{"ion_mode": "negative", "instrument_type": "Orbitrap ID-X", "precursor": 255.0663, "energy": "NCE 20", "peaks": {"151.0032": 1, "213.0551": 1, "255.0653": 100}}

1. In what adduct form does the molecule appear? [M-H]-
2. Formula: C15H12O4
3. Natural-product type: Shikimates and Phenylpropanoids > Flavonoids
4. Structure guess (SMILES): O=C1CC(c2ccccc2)Oc2cc(O)cc(O)c21
5. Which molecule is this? Pinocembrin
6. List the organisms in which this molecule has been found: Glycyrrhiza glabra, Boesenbergia rotunda and 112 more
